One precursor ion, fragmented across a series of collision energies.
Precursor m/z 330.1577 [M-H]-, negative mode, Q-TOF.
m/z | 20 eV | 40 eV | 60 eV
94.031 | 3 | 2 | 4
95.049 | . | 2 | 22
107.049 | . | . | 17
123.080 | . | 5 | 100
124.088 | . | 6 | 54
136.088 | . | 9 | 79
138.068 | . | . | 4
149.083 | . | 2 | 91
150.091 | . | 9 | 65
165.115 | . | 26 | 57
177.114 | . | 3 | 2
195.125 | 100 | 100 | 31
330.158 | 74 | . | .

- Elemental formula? C16H21N5O3
- What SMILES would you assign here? c1(CCC)n[nH]c(C2CN(C(=O)Cn3ccccc3=O)CCO2)n1
